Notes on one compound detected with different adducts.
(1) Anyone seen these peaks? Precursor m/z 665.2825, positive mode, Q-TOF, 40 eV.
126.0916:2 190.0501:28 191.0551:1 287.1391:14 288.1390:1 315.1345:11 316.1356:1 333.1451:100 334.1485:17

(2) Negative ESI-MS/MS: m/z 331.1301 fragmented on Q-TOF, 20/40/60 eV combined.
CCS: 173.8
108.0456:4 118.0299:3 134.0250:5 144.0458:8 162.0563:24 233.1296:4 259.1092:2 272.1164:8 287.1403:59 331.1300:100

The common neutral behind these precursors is 332.1376 from 665.2825 as [2M+H]+, 332.1374 from 331.1301 as [M-H]-.
1. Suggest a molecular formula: C17H20N2O5
2. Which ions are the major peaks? from the [2M+H]+ precursor, 333.1451 C17H21N2O5+; 315.1345 C17H19N2O4+; 287.1391 C16H19N2O3+; 190.0501 C10H8NO3+
3. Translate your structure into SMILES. C1CCN(C(=O)c2cccc3c2OC(C)C(=O)N3)CC1(C)C(=O)O
